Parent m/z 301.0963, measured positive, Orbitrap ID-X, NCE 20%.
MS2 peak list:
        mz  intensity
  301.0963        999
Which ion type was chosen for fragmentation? [M+H]+
So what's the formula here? C14H13ClN6
double_bond_equivalents: 11
